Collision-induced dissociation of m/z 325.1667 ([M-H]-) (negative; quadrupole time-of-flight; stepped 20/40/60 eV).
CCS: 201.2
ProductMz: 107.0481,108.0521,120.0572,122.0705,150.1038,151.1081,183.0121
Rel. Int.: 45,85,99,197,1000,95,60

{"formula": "C18H22N4O2", "smiles": "Cn1c(CN2Cc3ccccc3C(C(=O)O)C2)nnc1C1CCC1"}
